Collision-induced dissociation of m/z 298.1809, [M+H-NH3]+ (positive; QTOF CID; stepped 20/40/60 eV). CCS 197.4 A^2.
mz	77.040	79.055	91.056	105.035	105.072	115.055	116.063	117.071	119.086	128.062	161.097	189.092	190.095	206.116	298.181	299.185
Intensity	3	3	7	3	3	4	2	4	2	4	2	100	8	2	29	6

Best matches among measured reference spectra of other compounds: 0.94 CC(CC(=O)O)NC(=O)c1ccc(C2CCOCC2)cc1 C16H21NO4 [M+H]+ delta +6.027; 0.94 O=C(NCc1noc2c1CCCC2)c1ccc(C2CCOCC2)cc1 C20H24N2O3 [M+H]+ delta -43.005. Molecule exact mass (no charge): 314.1994. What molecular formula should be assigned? C19H26N2O2. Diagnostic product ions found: 105.035 = benzoyl, 91.056 = benzyl/tropylium, 77.040 = phenyl. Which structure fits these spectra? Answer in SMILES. NC1CC(NC(=O)c2ccc(C3CCOCC3)cc2)C12CCC2.
